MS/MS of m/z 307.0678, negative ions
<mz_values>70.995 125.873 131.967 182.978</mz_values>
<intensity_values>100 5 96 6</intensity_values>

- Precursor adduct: [M-H]-
- State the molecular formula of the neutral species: C15H17ClN2OS
- Report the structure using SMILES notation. Cc1nc(Cl)sc1C(=O)Nc1ccc(C(C)(C)C)cc1
- Instrument: Orbitrap ID-X
- CE: NCE 60
